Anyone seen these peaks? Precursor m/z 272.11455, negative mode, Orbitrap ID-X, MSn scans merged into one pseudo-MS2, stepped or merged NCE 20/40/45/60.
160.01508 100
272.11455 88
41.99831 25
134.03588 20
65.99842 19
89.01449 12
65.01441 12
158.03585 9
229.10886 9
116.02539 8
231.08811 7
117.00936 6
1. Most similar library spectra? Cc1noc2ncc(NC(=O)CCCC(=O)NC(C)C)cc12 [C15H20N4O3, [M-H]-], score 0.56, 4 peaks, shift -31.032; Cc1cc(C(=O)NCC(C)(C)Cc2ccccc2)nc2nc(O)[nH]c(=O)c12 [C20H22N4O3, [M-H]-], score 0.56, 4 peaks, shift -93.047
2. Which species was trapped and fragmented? [M-H]-
3. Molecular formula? C13H15N5O2
4. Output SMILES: Cc1noc(-c2ccc(NC(=O)N3CCCC3)cn2)n1
